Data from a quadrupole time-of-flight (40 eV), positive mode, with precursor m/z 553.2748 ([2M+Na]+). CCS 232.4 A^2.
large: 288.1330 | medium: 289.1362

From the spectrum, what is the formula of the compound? C13H19N3O3
Key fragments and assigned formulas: 288.1330 C13H19N3NaO3+
How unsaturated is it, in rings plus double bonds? 6
